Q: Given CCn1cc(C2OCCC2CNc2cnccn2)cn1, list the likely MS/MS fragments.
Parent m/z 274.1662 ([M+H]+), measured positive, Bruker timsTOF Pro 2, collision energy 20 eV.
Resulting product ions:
(108.056 0.14)[C5H6N3+] (149.108 0.02)[C9H13N2+] (167.118 1.00)[C9H15N2O+] (179.119 0.21)[C10H15N2O+] (274.167 0.03)[C14H20N5O+]
